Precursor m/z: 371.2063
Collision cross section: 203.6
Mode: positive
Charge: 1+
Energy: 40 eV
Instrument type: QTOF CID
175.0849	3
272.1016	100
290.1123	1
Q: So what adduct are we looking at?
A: [M+Na]+
Q: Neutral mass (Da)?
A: 348.2161
Q: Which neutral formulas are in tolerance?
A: C15H29FN4O4 (-0.6 ppm), C18H28N4O3 (+2.7 ppm), C15H29F5N2O (-8.4 ppm); 21 CHNOPSFCl formulas within 10 ppm
Q: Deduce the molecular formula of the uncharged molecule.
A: C18H28N4O3
Q: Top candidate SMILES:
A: Cn1nc(C(=O)N2CCC(C)(C)C2)c(O)c1C(=O)N1CCC(C)(C)C1
